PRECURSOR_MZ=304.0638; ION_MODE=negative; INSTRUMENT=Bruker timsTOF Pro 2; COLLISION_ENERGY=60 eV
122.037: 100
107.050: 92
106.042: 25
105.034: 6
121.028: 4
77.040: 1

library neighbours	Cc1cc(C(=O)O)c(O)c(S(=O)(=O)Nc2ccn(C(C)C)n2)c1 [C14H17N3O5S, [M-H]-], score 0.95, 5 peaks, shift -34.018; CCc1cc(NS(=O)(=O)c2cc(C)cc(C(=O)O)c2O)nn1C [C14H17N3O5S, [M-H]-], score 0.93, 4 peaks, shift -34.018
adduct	[M-H]-
neutral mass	305.0722
formula	C15H15NO4S
fragments	107.050 C7H7O-, 106.042 C7H6O-, 105.034 C7H5O-
smiles	Cc1ccc(O)c(S(=O)(=O)N2CCOc3ccccc32)c1
